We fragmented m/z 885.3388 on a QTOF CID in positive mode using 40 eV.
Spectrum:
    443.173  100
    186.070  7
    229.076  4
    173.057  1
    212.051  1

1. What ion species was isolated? [2M+H]+
2. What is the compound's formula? C20H25F3N4O2S
3. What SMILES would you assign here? CC(C)CC(NC(=O)Nc1nnc(C2CCOCC2)s1)c1cccc(C(F)(F)F)c1
